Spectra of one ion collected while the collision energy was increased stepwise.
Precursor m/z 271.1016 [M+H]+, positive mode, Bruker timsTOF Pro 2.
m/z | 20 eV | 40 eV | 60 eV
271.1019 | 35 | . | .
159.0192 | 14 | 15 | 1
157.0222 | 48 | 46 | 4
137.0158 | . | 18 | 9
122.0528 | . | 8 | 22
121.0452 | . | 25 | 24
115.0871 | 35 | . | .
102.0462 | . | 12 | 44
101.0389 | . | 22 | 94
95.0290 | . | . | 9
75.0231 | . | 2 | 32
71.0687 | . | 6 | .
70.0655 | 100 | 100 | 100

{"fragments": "157.0222 C8H7ClF+, 137.0158 C8H6Cl+, 122.0528 C8H7F+, 121.0452 C8H6F+, 115.0871 C5H11N2O+, 102.0462 C8H6+, 101.0389 C8H5+, 75.0231 C6H3+", "formula": "C13H16ClFN2O", "smiles": "CC(NC(=O)C1CCCN1)c1ccc(Cl)c(F)c1"}
